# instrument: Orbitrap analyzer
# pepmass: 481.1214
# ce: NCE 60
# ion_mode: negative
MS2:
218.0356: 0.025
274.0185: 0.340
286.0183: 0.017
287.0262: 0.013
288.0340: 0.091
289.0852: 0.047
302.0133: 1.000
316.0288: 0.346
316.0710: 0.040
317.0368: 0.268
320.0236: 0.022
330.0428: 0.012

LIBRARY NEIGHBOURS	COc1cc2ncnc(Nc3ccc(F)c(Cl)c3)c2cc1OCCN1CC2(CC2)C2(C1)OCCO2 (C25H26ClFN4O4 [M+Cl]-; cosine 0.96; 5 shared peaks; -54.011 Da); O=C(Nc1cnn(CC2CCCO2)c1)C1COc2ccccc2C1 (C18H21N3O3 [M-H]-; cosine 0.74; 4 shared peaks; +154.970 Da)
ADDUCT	[M+Cl]-
FORMULA	C22H24ClFN4O3
CLASS	Organoheterocyclic compounds > Diazanaphthalenes > Benzodiazines
SMILES	COc1cc2ncnc(Nc3ccc(F)c(Cl)c3)c2cc1OCCCN1CCOCC1
NAME	Gefitinib
